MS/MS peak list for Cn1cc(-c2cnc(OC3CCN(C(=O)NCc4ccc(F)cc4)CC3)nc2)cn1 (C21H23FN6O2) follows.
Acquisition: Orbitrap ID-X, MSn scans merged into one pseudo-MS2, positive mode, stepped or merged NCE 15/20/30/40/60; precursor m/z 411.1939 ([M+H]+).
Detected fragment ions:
mz:55.0542 int:10 <C4H7+>
mz:56.0494 int:6 <C3H6N+>
mz:57.0134 int:25
mz:59.0291 int:8
mz:63.0228 int:12 <C5H3+>
mz:67.0541 int:15 <C5H7+>
mz:80.0493 int:7 <C5H6N+>
mz:83.0290 int:47
mz:84.0806 int:45 <C5H10N+>
mz:105.0446 int:5 <C6H5N2+>
mz:107.0603 int:10 <C6H7N2+>
mz:109.0447 int:100 <C7H6F+>
mz:110.0599 int:12 <C6H8NO+>
mz:120.0555 int:5
mz:177.0771 int:51 <C8H9N4O+>
mz:235.1243 int:81 <C13H16FN2O+>
